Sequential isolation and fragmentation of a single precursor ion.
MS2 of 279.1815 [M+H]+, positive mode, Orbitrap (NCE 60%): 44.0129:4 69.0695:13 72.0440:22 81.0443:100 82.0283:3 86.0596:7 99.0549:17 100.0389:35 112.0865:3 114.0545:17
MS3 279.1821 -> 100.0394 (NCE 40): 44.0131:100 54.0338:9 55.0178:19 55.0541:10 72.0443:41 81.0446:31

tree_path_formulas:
C14H23N4O2+ -(C10H17N3)-> C4H6NO2+
Formula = C14H22N4O2
Smiles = CN(Cc1ccn[nH]1)C(=O)CCC(=O)NC1CCCC1
